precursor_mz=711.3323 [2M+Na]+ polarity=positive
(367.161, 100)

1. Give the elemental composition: C17H23F3N2O2
2. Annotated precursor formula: C34H46F6N4NaO4+
3. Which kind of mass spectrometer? Bruker timsTOF Pro 2
4. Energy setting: 40 eV
5. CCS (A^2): 271.0
